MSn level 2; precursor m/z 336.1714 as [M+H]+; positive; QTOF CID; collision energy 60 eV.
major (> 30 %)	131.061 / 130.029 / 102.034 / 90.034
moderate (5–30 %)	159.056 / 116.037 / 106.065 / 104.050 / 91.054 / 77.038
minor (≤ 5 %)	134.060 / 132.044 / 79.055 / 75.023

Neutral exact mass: 335.1634. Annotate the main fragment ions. 159.056 C9H7N2O+; 131.061 C8H7N2+; 130.029 C8H4NO+; 106.065 C7H8N+; 104.050 C7H6N+; 102.034 C7H4N+; 91.054 C7H7+; 77.038 C6H5+. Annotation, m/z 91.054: C7H7+. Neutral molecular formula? C20H21N3O2. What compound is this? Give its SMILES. Cc1ccccc1N(C(=O)c1nn(C)c(=O)c2ccccc12)C(C)C. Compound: 3-methyl-N-(2-methylphenyl)-4-oxo-N-(propan-2-yl)-3,4-dihydrophthalazine-1-carboxamide.
